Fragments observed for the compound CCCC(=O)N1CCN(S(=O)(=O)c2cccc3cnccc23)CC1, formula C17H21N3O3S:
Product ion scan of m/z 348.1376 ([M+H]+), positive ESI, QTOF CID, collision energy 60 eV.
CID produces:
85.0762 127 C4H9N2+
102.0468 76
103.0542 32
117.0580 34
118.0659 55
128.0497 112 C9H6N+
129.0577 999 C9H7N+
145.0521 24
146.0602 236
Collision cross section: 176.6
